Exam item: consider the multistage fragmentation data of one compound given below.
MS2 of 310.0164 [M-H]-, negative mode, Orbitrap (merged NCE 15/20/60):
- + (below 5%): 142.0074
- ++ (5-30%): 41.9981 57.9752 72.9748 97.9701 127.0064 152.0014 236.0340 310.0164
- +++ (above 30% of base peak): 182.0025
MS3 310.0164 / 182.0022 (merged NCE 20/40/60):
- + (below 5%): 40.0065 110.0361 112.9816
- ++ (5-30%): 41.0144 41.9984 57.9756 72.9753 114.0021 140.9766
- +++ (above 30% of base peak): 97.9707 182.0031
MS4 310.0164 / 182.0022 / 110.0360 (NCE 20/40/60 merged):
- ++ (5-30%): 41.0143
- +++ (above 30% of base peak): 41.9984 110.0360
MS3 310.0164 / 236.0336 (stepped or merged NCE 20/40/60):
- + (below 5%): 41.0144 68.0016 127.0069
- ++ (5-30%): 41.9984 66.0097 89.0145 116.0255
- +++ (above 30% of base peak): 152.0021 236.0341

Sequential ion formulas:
C11H9ClN5O2S-, minus C5H5ClN2 gives C6H4N3O2S-, minus C2OS gives C4H4N3O-
Question: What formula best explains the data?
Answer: C11H10ClN5O2S
Question: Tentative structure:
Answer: Clc1ccc(NC(=O)CSc2nc(=O)c(C)n[nH]2)nc1
